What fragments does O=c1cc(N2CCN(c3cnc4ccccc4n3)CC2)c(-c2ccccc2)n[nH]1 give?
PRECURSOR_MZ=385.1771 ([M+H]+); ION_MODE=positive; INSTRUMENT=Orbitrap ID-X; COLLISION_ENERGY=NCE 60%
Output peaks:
129.0447 0.141 C8H5N2+
145.0760 0.380 C9H9N2+
147.0553 0.309 C8H7N2O+
170.0714 0.149 C10H8N3+
172.0870 1.000 C10H10N3+
198.1028 0.671 C12H12N3+
199.0742 0.376 C11H9N3O+
214.0977 0.194 C12H12N3O+
